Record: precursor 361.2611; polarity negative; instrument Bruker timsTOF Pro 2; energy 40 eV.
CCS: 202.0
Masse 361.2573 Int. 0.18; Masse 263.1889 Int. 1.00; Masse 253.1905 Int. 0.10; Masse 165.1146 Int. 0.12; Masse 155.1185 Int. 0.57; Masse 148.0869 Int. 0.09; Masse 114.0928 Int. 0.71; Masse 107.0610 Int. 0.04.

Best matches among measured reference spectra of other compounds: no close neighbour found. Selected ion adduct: [M-H]-. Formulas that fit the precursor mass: C20H34N4O2 (+0.6 ppm), C17H35FN4O3 (-2.6 ppm), C18H33F3N4 (+7.3 ppm), C20H39FO2S (+8.0 ppm), C17H38N4O2S (-8.8 ppm); 14 CHNOPSFCl formulas within 10 ppm. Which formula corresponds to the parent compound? C20H34N4O2. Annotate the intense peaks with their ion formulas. 263.1889 C14H23N4O-; 155.1185 C8H15N2O-; 114.0928 C6H12NO-. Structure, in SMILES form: Cn1cc(C2CN(C(=O)CC(C)(C)C)CC2NC(=O)CC(C)(C)C)cn1. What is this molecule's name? rac-N-[(3R,4S)-1-(3,3-dimethylbutanoyl)-4-(1-methyl-1H-pyrazol-4-yl)pyrrolidin-3-yl]-3,3-dimethylbutanamide.
